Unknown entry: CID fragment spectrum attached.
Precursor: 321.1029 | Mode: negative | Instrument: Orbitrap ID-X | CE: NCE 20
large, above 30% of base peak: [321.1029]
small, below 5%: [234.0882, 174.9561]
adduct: [M-H]-
formula: C14H18N4O3S
smiles: CCc1nnc(NC(=O)CN2C(=O)C3CCCCC3C2=O)s1
